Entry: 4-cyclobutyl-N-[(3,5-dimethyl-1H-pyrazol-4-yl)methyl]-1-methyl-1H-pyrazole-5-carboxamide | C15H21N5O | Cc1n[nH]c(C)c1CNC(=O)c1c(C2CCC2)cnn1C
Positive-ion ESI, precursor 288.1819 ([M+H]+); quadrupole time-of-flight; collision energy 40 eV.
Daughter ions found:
(97.0769 55);
(109.0770 1000);
(135.0560 177);
(135.0923 20);
(152.0827 152);
(180.1140 51)
Ion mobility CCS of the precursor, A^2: 177.3
